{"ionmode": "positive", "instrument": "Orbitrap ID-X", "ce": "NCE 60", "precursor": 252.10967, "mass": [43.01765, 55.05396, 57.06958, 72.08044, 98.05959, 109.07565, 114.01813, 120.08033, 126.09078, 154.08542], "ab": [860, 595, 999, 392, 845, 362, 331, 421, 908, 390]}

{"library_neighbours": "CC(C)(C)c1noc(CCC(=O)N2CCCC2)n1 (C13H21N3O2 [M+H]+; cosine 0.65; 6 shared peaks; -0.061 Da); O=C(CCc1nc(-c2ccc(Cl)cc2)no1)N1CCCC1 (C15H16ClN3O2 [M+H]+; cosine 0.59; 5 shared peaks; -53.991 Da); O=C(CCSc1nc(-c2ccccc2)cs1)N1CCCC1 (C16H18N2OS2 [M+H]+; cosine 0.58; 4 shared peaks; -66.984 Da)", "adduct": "[M]+", "candidate_formulas": "C13H17FN2S (+2.3 ppm), C12H16N2O4 (-3.1 ppm), C12H19ClF2O (+3.8 ppm), C11H19F2O2P (+4.5 ppm), C12H22ClFS (-5.0 ppm); 7 CHNOPSFCl formulas within 5 ppm", "formula": "C12H16N2O4"}
